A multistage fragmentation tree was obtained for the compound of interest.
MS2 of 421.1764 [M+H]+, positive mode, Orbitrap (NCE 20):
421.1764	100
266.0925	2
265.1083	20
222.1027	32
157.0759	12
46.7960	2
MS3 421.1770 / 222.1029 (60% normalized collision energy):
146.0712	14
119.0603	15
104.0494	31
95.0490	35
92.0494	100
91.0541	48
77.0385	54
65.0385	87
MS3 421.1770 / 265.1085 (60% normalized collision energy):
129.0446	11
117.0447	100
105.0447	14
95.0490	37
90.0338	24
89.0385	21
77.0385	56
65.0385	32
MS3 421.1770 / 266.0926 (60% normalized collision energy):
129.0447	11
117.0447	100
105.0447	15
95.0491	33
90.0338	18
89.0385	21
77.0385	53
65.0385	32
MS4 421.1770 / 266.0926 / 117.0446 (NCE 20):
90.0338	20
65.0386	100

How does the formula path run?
C25H21N6O+, minus C11H9N3O gives C14H12N3+
C25H21N6O+, minus C10H8N2 gives C15H13N4O+
C25H21N6O+, minus C12H11 gives C13H10N6O+
What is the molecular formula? C25H20N6O. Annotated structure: Cn1cc(C=NNC(=O)c2nc(-c3ccccc3)n(-c3ccccc3)n2)c2ccccc21. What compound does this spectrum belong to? N'-[(1-methyl-1H-indol-3-yl)methylene]-1,5-diphenyl-1H-1,2,4-triazole-3-carbohydrazide.
